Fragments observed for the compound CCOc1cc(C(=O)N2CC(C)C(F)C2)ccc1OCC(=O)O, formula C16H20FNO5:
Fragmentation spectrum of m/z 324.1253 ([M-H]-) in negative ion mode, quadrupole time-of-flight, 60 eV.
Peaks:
217.075 100 C12H11NO3-
237.081 66 C12H12FNO3-
108.022 66
107.014 59
218.083 57
202.051 32 C11H8NO3-
189.080 28 C11H11NO2-
135.009 24 C7H3O3-
216.067 23
136.017 20 C7H4O3-
109.030 18
174.056 14 C10H8NO2-
188.072 13 C11H10NO2-
80.051 9 C5H6N-
164.036 8 C8H6NO3-
79.019 8 C5H3O-
209.086 7 C11H12FNO2-
158.062 5
162.020 5 C8H4NO3-
152.035 4
Ion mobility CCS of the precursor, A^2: 184.4
